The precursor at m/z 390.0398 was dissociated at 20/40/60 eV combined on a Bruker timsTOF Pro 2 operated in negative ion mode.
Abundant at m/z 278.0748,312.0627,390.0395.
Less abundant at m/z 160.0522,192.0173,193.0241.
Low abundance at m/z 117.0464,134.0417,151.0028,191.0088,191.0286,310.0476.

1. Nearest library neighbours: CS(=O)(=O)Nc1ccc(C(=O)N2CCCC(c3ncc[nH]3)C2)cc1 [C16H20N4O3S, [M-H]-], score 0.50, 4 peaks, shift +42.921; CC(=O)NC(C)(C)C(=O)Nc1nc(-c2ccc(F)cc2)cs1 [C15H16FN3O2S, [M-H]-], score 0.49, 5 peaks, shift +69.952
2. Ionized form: [M-H]-
3. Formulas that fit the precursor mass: C17H14FN3O3S2 (+2.6 ppm), C13H10F4N5O3P (+3.4 ppm), C13H23Cl2NO4S2 (+6.4 ppm), C11H10F5N3O7 (+8.1 ppm), C22H6FN5O2 (-8.9 ppm); 190 CHNOPSFCl formulas within 10 ppm
4. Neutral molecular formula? C17H14FN3O3S2
5. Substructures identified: amide, aniline nitrogen, sulfonamide, benzene ring, thiazole, aryl fluoride
6. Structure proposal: CS(=O)(=O)Nc1ccccc1C(=O)Nc1nc(-c2cccc(F)c2)cs1
